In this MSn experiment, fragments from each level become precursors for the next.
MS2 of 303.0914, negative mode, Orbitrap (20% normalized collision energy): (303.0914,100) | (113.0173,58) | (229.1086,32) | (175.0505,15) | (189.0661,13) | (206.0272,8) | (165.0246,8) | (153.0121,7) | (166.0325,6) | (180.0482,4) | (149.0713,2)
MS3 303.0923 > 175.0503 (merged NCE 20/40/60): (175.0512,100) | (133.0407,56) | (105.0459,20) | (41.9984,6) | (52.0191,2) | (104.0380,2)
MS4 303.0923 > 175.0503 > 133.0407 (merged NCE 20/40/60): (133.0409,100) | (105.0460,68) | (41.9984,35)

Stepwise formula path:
C14H15N4O2S- -(C5H8N2S)-> C9H7N2O2- -(C2H2O)-> C7H5N2O-
adduct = [M-H]-
formula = C14H16N4O2S
smiles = CC(=O)Nc1ccc(NC(=O)CSc2nccn2C)cc1
